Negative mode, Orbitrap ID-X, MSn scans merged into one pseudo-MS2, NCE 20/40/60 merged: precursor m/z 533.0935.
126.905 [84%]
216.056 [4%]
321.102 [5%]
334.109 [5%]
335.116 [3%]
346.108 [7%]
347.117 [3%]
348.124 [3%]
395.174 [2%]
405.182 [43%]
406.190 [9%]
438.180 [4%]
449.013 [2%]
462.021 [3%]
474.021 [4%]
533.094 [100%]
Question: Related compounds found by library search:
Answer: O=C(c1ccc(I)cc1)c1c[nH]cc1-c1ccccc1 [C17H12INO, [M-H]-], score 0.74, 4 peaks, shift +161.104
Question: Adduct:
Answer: [M-H]-
Question: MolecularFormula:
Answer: C25H23IN6
Question: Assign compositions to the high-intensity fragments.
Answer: 406.190 C25H22N6-; 405.182 C25H21N6-; 126.905 I-
Question: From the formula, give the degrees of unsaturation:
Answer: 17
Question: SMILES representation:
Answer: CN1CCN(c2ccc3nc(-c4ccc5nc(-c6ccccc6I)[nH]c5c4)[nH]c3c2)CC1
Question: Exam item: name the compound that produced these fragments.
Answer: ortho-iodoHoechst 33258
